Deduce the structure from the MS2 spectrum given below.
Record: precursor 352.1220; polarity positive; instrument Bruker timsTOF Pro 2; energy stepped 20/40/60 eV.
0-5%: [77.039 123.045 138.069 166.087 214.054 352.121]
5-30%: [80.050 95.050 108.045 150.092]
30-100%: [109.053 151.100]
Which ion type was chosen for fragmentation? [M+H]+. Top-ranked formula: C17H21NO5S. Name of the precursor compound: 2,5-dimethoxy-N-(2-propoxyphenyl)benzene-1-sulfonamide. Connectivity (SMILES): CCCOc1ccccc1NS(=O)(=O)c1cc(OC)ccc1OC.
